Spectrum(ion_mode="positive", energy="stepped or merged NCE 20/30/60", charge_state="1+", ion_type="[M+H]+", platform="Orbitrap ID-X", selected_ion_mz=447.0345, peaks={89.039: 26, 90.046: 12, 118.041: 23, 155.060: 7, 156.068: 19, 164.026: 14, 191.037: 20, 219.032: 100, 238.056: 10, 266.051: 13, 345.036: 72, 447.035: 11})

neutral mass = 446.0274
precursor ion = C19H16ClN4O3S2+
formula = C19H15ClN4O3S2
rdbe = 14
smiles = CS(=O)(=O)c1ccc2nc(NC(=O)c3cccc(Cn4cc(Cl)cn4)c3)sc2c1
name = 3-[(4-chloro-1H-pyrazol-1-yl)methyl]-N-[6-(methylsulfonyl)-1,3-benzothiazol-2-yl]benzamide
